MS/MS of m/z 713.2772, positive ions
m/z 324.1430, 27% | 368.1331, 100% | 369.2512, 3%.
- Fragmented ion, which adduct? [2M+Na]+
- Top-ranked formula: C16H19N5O4
- Present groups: carboxylic acid, amide
- Enter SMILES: CC(C)c1nc(C2(NC(=O)c3cnc(C(=O)O)cn3)CCCC2)no1
- Give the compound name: 5-({1-[5-(propan-2-yl)-1,2,4-oxadiazol-3-yl]cyclopentyl}carbamoyl)pyrazine-2-carboxylic acid
- Instrument: Bruker timsTOF Pro 2
- Which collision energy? 40 eV
- CCS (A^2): 271.1
